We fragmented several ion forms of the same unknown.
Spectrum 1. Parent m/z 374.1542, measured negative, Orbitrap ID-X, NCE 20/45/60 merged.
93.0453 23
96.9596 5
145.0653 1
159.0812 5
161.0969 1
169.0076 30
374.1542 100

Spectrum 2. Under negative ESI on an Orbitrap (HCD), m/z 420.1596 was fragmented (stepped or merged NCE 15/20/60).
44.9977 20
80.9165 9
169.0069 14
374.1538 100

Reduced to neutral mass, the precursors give 375.1615 from 374.1542 as [M-H]-; 375.1614 from 420.1596 as [M+HCOO]-.
1. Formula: C19H25N3O3S
2. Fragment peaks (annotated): from the [M+HCOO]- precursor, 374.1538 C19H24N3O3S-; 169.0069 C6H5N2O2S-
3. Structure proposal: CN(C)S(=O)(=O)c1ccc(NCC2(c3ccccc3)CCOCC2)nc1
